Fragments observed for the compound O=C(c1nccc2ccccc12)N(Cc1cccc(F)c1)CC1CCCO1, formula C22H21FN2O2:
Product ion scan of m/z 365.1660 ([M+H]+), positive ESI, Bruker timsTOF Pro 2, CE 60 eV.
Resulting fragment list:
Mass | 83.029 | 101.039 | 109.045 | 128.050 | 235.080 | 236.086
norm. int. | 17 | 4 | 100 | 55 | 4 | 4
ann | - | - | C7H6F+ | C9H6N+ | - | -
